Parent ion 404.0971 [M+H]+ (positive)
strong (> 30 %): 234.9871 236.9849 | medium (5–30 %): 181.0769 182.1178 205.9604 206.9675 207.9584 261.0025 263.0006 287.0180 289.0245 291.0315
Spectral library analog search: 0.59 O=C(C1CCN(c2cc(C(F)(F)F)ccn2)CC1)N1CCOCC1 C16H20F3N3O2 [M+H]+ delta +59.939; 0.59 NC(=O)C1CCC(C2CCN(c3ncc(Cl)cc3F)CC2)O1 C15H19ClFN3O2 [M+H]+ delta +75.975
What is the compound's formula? C19H22BrN3O2
Ion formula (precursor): C19H23BrN3O2+
Fragmentation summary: 261.0025 C12H10BrN2+, 234.9871 C10H8BrN2+, 205.9604 C9H5BrN+
Groups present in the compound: amide, benzene ring, pyridine, piperidine, morpholine, aryl bromide
Putative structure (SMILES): O=C(C1CCN(c2ccc3cccc(Br)c3n2)CC1)N1CCOCC1
Instrument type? Bruker timsTOF Pro 2
CE: 60 eV
Collision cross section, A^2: 186.6
